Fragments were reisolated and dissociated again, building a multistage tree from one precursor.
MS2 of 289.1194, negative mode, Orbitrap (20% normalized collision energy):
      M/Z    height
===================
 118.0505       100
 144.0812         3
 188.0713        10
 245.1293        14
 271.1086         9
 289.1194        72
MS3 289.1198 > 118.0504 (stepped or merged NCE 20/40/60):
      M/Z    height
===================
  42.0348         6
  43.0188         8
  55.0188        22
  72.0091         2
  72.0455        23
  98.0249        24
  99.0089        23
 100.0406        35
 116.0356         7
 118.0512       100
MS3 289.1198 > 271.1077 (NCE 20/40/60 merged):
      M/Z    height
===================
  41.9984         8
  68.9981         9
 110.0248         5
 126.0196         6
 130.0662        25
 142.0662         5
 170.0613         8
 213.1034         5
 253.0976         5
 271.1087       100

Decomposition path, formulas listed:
C15H17N2O4- -(C11H9NO)-> C4H8NO3-
C15H17N2O4- -(H2O)-> C15H15N2O3-
{"adduct": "[M-H]-", "formula": "C15H18N2O4", "smiles": "Cc1cc2ccccc2n1CC(=O)NC(CCO)C(=O)O"}
